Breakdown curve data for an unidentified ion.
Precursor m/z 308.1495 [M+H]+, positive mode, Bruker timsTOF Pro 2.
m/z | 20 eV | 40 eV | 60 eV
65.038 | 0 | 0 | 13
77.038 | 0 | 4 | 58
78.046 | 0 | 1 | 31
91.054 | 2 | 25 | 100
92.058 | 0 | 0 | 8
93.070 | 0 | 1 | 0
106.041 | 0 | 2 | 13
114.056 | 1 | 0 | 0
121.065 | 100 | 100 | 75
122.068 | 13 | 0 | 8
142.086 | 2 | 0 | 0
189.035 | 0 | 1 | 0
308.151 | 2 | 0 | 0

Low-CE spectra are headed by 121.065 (C8H9O+); high-CE spectra are headed by 91.054 (C7H7+).
1. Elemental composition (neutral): C16H21NO5
2. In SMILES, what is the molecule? COc1cccc(COC(C)C(=O)N2CCCC2C(=O)O)c1
3. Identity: (2R)-1-{2-[(3-methoxyphenyl)methoxy]propanoyl}pyrrolidine-2-carboxylic acid
